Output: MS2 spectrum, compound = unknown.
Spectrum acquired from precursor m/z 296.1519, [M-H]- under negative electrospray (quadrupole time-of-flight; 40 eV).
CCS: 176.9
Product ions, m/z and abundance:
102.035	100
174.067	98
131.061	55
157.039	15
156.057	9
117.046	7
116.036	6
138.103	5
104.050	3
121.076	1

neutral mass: 297.1590
formula: C16H19N5O
rdbe: 10
groups: amide; aniline nitrogen; nitrile; benzene ring; imidazole
smiles: CC(C)C(NC(=O)CNc1ccc(C#N)cc1)c1ncc[nH]1
